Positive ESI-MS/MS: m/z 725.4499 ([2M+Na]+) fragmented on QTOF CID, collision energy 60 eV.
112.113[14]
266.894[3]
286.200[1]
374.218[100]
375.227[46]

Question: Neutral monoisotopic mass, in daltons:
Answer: 351.2311
Question: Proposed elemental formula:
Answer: C22H29N3O
Question: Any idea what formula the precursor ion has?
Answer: C44H58N6NaO2+
Question: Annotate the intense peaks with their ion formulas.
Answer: 374.218 C22H29N3NaO+, 112.113 C7H14N+
Question: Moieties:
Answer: amide; tertiary amine; benzene ring; pyridine
Question: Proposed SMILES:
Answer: Cc1ccc2nc(C3CC3)cc(C(=O)N(C)CC3(N(C)C)CCC3)c2c1
